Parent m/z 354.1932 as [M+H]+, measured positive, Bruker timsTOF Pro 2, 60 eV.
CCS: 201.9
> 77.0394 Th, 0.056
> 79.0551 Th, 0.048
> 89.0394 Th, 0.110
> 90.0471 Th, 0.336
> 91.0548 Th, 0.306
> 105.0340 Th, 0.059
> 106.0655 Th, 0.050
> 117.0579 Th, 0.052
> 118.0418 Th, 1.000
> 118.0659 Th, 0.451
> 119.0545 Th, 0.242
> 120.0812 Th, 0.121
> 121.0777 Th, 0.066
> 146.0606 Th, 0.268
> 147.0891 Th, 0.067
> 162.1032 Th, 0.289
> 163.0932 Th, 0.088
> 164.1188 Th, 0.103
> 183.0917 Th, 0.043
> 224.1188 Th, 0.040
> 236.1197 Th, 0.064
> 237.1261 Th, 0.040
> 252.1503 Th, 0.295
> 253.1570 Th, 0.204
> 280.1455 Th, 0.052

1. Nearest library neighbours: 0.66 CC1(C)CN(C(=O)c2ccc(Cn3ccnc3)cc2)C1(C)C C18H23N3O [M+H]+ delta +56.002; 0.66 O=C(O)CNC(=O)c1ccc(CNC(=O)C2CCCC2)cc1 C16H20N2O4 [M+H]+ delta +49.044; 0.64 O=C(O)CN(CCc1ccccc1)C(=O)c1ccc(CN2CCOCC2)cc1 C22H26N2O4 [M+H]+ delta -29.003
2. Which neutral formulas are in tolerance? C14H26F3N5S (-0.5 ppm), C19H23N5O2 (+2.1 ppm), C11H24F5N5O2 (+2.6 ppm), C16H24F5N3 (-8.8 ppm); 34 CHNOPSFCl formulas within 10 ppm
3. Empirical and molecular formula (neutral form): C19H23N5O2
4. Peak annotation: 252.1503 C16H18N3+; 162.1032 C9H12N3+; 146.0606 C9H8NO+; 120.0812 C8H10N+; 118.0659 C8H8N+; 118.0418 C6H4N3+; 91.0548 C7H7+; 90.0471 C7H6+
5. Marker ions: 91.0548 = benzyl/tropylium
6. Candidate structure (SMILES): Cc1nc2c(c(NCc3ccc(C(=O)NCC(N)=O)cc3)n1)CCCC2
